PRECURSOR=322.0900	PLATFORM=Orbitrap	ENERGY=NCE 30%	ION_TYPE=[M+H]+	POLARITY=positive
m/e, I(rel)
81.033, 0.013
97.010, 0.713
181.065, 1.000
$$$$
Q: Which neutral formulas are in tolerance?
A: C19H15NO2S (+1.2 ppm), C14H18F3NS2 (-1.7 ppm), C9H19ClF2N3O3P (+2.1 ppm), C9H13F2N7O2S (+2.4 ppm), C10H21ClFNO5S (+4.4 ppm); 32 CHNOPSFCl formulas within 5 ppm
Q: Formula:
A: C19H15NO2S
Q: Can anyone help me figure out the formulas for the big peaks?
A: 181.065 C13H9O+; 97.010 C5H5S+
Q: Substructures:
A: amide, benzene ring, thiophene
Q: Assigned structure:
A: c1cccc2c1C(C(=O)NCc1ccsc1)c1ccccc1O2
